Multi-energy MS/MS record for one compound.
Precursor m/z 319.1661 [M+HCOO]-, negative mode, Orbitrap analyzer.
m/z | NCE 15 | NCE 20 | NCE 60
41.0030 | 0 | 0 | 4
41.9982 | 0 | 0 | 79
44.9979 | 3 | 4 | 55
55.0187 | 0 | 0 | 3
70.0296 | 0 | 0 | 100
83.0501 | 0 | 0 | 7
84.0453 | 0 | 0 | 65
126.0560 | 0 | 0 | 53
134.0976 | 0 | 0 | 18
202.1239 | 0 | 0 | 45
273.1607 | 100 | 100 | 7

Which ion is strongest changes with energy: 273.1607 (C16H21N2O2-) at the low end, 70.0296 (C3H4NO-) at the high end.
- Main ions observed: 273.1607 C16H21N2O2-, 202.1239 C13H16NO-, 134.0976 C9H12N-, 126.0560 C6H8NO2-, 84.0453 C4H6NO-, 70.0296 C3H4NO-, 41.9982 CNO-
- Which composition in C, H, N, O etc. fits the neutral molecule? C16H22N2O2
- Give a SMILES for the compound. CCc1cc(NC(=O)C2(C)CCC(=O)NC2)ccc1C
